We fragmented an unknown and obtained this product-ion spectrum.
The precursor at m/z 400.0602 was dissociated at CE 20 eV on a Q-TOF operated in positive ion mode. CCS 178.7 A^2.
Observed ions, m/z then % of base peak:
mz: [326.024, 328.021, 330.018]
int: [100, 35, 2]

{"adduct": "[M+H]+", "neutral_mass": "399.0519", "precursor_ion": "C15H18ClF3NO4S+", "formula": "C15H17ClF3NO4S", "rdbe": "6", "groups": "ester; sulfonamide; benzene ring; piperidine; trifluoromethyl; aryl chloride", "smiles": "CCOC(=O)C1CCCCN1S(=O)(=O)c1ccc(Cl)c(C(F)(F)F)c1"}
